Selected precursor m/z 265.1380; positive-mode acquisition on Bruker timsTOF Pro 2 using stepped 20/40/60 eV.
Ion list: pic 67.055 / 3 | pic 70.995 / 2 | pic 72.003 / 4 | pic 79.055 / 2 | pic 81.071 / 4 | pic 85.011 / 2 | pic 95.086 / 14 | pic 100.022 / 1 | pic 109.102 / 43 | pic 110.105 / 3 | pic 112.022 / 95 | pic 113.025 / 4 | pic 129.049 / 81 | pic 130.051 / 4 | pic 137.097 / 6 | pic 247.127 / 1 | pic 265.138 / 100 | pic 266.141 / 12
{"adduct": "[M+H]+", "precursor_ion": "C14H21N2OS+", "formula": "C14H20N2OS", "smiles": "Cc1csc(CNC(=O)CC2CC3CCC2C3)n1", "name": "2-{bicyclo[2.2.1]heptan-2-yl}-N-[(4-methyl-1,3-thiazol-2-yl)methyl]acetamide"}
